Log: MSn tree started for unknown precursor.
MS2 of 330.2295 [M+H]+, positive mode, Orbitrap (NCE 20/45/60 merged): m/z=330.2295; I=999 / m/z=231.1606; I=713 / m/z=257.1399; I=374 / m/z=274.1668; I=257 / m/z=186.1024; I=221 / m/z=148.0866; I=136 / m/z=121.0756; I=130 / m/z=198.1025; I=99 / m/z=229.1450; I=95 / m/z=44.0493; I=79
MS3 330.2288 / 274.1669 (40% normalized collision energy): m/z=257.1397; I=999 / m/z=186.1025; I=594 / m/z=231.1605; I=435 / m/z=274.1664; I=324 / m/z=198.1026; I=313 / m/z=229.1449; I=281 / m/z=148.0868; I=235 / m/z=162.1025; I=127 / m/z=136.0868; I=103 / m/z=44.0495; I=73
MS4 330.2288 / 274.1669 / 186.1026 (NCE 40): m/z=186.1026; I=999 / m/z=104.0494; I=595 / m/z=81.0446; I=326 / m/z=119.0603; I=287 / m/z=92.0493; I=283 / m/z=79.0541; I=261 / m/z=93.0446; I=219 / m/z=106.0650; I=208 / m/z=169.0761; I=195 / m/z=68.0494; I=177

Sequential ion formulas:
C18H28N5O+, minus C4H8 gives C14H20N5O+, minus C3H8N2O gives C11H12N3+
1. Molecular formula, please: C18H27N5O
2. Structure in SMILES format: CC(C)(C)NC(=O)N1CC2CN(c3ccc(C4CC4)nn3)CC2C1
